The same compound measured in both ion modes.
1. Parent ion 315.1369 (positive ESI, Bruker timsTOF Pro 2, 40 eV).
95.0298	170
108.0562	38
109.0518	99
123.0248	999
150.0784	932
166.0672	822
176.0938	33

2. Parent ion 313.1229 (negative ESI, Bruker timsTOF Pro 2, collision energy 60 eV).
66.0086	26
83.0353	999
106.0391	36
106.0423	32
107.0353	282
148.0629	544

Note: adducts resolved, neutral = 314.1296 from 315.1369 as [M+H]+, 314.1302 from 313.1229 as [M-H]-.
formula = C15H15FN6O
fragments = from the [M+H]+ precursor, 166.0672 C9H9FNO+; 123.0248 C7H4FO+; 95.0298 C6H4F+
smiles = n1cnn2c(NCCNC(=O)c3cccc(F)c3)cc(C)nc12
name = 3-fluoro-N-[2-({5-methyl-[1,2,4]triazolo[1,5-a]pyrimidin-7-yl}amino)ethyl]benzamide
